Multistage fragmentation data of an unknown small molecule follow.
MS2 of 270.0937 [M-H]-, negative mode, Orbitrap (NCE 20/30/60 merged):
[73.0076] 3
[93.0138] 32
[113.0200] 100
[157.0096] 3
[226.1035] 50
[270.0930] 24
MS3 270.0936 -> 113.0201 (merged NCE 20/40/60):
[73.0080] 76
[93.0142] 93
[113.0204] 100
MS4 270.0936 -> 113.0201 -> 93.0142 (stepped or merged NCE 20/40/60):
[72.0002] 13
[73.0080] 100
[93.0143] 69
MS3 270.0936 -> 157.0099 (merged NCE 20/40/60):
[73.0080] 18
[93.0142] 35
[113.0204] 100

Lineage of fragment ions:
C13H14F2NO3- -(C7H11NO3)-> C6H3F2- -(FH)-> C6H2F-
Formula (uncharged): C13H15F2NO3. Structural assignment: CC(C)CC(NC(=O)c1ccc(F)c(F)c1)C(=O)O. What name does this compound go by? 2-[(3,4-DIFLUOROPHENYL)FORMAMIDO]-4-METHYLPENTANOIC ACID.
